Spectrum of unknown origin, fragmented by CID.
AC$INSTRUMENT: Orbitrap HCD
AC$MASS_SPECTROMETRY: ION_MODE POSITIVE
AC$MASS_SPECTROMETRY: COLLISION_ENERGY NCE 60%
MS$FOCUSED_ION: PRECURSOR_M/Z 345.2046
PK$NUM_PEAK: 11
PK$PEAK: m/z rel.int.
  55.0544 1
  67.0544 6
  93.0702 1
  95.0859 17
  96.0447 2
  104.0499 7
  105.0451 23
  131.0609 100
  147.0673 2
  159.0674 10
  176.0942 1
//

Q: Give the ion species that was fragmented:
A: [M+H]+
Q: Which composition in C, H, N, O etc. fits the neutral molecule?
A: C17H24N6O2
Q: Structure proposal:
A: C1(CCOC)(NC(=O)NCc2nc(-c3ccccn3)n[nH]2)CCCC1
